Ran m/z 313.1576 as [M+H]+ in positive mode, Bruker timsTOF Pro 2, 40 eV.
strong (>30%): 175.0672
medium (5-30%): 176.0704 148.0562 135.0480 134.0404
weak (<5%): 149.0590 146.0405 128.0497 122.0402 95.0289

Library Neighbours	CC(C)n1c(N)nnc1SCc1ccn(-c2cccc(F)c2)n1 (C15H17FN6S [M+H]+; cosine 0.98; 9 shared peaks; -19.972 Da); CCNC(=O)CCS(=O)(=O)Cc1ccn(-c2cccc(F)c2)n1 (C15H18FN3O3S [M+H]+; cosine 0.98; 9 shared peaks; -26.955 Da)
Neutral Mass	312.1499
Formula	C16H17FN6
Groups	secondary amine; benzene ring; pyrazole; aryl fluoride
Smiles	c1c(F)cccc1-n1ccc(CNC2CCc3ncnn3C2)n1
Name	N-{[1-(3-fluorophenyl)-1H-pyrazol-3-yl]methyl}-5H,6H,7H,8H-[1,2,4]triazolo[1,5-a]pyridin-6-amine
